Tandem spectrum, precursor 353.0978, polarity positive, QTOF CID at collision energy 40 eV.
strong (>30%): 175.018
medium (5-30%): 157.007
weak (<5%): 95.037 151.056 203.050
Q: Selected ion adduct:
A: [M+H]+
Q: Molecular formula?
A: C16H17FN2O4S
Q: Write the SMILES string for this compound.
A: c1(F)ccc2c(c1)C(NS(=O)(=O)c1ccc(OCC)nc1)CCO2
Q: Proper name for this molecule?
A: 6-ethoxy-N-(6-fluoro-3,4-dihydro-2H-1-benzopyran-4-yl)pyridine-3-sulfonamide
